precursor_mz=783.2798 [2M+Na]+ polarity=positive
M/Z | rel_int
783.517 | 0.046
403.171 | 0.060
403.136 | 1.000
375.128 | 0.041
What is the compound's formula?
C18H19F3N4O2
Instrument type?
Bruker timsTOF Pro 2
CE:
40 eV
Collision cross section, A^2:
274.8
